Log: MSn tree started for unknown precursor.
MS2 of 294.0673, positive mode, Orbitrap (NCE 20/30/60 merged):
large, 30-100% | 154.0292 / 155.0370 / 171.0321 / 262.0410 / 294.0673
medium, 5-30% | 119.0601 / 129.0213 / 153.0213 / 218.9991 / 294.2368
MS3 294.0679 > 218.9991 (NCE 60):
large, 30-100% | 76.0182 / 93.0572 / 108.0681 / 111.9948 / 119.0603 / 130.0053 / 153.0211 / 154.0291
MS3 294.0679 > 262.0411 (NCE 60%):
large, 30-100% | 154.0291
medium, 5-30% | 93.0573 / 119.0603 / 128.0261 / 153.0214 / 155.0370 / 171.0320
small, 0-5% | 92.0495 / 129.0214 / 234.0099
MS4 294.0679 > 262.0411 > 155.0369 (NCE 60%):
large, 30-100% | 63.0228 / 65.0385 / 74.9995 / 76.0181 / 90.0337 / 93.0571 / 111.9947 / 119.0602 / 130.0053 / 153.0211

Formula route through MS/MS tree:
C10H17ClN3O3S+ -(C3H9NO)-> C7H8ClN2O2S+
C10H17ClN3O3S+ -(CH4O)-> C9H13ClN3O2S+ -(C2H5NO2S)-> C7H8ClN2+
Adduct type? [M+H]+. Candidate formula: C10H16ClN3O3S. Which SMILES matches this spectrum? CCNc1ncc(S(=O)(=O)NCCOC)cc1Cl.
